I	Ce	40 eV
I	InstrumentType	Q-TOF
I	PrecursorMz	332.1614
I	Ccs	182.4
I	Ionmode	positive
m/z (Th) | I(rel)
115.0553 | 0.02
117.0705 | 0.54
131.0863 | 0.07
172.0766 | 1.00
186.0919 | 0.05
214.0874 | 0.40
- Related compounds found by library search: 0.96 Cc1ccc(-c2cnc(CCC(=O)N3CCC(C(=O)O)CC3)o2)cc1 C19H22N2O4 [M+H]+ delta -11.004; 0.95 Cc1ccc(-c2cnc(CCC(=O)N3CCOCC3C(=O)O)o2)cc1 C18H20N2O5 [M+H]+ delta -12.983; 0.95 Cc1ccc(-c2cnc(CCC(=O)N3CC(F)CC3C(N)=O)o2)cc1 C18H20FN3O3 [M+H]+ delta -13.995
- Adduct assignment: [M+H]+
- What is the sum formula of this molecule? C17H21N3O4
- Formula, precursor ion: C17H22N3O4+
- Main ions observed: 214.0874 C13H12NO2+; 186.0919 C12H12NO+; 172.0766 C11H10NO+
- Output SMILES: COCC(NC(=O)CCc1ncc(-c2ccc(C)cc2)o1)C(N)=O
